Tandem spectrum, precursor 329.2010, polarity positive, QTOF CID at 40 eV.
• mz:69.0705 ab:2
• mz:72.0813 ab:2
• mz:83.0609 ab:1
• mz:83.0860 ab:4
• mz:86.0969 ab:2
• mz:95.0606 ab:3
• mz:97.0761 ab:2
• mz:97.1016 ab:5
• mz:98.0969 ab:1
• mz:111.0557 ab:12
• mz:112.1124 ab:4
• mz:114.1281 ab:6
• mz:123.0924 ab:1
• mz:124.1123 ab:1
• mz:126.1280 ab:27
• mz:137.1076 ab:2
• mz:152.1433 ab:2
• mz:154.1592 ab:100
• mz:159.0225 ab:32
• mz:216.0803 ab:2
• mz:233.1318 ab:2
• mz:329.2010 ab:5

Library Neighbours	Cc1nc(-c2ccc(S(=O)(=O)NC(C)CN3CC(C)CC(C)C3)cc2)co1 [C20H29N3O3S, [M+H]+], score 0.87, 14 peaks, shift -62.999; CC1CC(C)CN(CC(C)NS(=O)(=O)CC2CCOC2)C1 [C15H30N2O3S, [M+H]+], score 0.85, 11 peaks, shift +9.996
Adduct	[M+H]+
Candidate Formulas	C15H28N4O2S (+1.3 ppm), C22H29Cl (-6.3 ppm), C11H28N4O7 (-6.3 ppm), C11H24N10S (+9.5 ppm); 24 CHNOPSFCl formulas within 10 ppm
Formula	C15H28N4O2S
Fragments	159.0225 C5H7N2O2S+; 154.1592 C10H20N+; 126.1280 C8H16N+
Groups	tertiary amine, sulfonamide, piperidine, pyrazole
Smiles	Cc1cnn(C)c1S(=O)(=O)NC(C)CN1CC(C)CC(C)C1
